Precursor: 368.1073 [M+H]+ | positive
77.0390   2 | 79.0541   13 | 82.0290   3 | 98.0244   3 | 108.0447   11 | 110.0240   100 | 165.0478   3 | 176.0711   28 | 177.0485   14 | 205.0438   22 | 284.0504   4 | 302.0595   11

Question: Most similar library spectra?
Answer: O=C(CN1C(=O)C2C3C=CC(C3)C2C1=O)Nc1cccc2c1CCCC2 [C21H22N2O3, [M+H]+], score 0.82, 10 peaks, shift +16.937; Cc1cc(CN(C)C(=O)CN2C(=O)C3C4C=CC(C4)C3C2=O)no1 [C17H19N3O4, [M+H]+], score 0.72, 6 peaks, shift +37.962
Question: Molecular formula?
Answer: C19H17N3O3S
Question: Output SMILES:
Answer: O=C1C2C3C=CC(C3)C2C(=O)N1CC(=O)Nc1sc2c(c1C#N)CCC2
Question: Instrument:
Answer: Bruker timsTOF Pro 2
Question: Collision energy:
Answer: 40 eV
Question: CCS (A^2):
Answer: 183.3
